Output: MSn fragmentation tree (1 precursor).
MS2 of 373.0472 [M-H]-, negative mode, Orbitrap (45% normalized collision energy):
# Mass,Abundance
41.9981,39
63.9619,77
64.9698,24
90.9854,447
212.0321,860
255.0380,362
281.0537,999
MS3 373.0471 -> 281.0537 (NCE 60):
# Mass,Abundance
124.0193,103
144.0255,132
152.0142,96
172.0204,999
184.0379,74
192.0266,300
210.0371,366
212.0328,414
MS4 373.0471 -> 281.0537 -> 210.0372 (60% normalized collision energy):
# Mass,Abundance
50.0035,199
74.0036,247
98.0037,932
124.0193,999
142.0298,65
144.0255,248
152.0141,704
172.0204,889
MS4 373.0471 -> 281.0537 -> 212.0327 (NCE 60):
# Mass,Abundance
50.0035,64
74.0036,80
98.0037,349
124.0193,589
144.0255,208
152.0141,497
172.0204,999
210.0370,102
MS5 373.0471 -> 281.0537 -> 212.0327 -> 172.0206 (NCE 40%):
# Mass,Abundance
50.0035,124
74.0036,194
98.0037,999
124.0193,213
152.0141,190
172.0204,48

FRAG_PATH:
C15H12F3N2O4S- -(C2H4O2S)-> C13H8F3N2O2- -(C3H3NO)-> C10H5F3NO- -(F2H2)-> C10H3FNO-
FORMULA: C15H13F3N2O4S
SMILES: c1c(C(=O)N2CCS(=O)(=O)CC2)c(=O)[nH]c2c(C(F)(F)F)cccc12
